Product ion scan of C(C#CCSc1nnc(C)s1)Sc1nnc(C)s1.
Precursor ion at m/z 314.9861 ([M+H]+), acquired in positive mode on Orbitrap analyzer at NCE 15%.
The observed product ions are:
peaks = [(183.0044, 100, "C7H7N2S2+"), (214.9765, 30, "C7H7N2S3+"), (184.0122, 11, "C7H8N2S2+"), (142.9856, 5), (314.9860, 4, "C10H11N4S4+"), (163.0977, 2)]
